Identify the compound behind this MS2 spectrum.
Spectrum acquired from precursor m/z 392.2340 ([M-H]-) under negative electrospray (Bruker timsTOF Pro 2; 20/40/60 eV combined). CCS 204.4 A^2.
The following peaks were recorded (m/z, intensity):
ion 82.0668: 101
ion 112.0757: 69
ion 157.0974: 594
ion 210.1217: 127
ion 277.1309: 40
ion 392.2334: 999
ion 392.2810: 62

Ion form [M-H]-; neutral M computed as 392.2340 + 1.0073 = 393.2413.
At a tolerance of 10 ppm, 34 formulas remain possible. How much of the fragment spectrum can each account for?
C16H35N5O4S +0.8 ppm, 100%
C24H31N3O2 -0.9 ppm, 100%
C17H31N9S -2.6 ppm, 96%
C17H36N3O5P +5.1 ppm, 100%
C16H32FN5O5 +6.4 ppm, 100%
Parsimony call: C24H31N3O2 (-0.9 ppm, RDBE 11) beats C16H35N5O4S, which covers the fragments equally but needs more heteroatom kinds.
Sub-formulas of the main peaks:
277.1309 C18H17N2O-, loss of C6H13NO
210.1217 C10H16N3O2-, loss of C14H14
157.0974 C7H13N2O2-, loss of C17H17N
112.0757 C6H10NO-, loss of C18H20N2O
82.0668 C5H8N-, loss of C19H22N2O2
Interpreted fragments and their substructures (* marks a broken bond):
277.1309 *C(=O)NC1CN(Cc2ccccc2)CC1c1ccccc1
157.0974 *NC(=O)N1CCCC1CCO
112.0757 *N1CCCC1CCO
82.0668 *CC1CCCN1*
Formula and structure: C24H31N3O2; O=C(NC1CN(Cc2ccccc2)CC1c1ccccc1)N1CCCC1CCO
